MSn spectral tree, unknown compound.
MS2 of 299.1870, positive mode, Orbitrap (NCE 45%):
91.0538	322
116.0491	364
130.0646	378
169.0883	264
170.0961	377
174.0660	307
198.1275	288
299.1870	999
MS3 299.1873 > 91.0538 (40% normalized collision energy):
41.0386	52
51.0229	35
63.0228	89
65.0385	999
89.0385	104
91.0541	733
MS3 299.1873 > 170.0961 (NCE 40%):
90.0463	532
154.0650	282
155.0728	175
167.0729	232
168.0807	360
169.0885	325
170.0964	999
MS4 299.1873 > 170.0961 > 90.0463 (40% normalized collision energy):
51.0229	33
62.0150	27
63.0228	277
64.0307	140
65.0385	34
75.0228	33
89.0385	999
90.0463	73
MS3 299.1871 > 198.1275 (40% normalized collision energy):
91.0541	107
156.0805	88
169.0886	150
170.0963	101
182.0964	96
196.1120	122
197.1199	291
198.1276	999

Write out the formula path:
C17H23N4O+ -(C10H16N4O)-> C7H7+
Determine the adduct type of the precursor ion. [M+H]+
What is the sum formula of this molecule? C17H22N4O
Structure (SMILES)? CCC(=O)NCc1cccc(-n2cc(C3CCCC3)nn2)c1
Proper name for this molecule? N-{[3-(4-cyclopentyl-1H-1,2,3-triazol-1-yl)phenyl]methyl}propanamide
